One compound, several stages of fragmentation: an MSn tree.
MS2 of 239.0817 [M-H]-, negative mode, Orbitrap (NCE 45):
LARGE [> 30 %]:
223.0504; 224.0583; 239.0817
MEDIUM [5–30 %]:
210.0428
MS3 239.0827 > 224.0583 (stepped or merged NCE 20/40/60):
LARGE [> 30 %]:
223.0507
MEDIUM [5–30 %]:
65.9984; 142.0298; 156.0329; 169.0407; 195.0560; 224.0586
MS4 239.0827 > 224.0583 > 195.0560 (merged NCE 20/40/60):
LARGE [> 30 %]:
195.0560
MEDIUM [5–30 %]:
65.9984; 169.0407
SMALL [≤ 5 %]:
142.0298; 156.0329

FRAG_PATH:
C14H11N2O2- -(CH3)-> C13H8N2O2- -(CHO)-> C12H7N2O-
1. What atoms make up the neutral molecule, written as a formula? C14H12N2O2
2. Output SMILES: CC(C)c1nc2c([nH]1)C(=O)C(=O)c1ccccc1-2
